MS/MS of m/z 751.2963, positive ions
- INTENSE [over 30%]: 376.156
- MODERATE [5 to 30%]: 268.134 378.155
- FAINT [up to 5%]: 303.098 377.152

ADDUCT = [2M+H]+
FORMULA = C18H22ClN5O2
INSTRUMENT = Bruker timsTOF Pro 2
COLLISION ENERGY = 40 eV
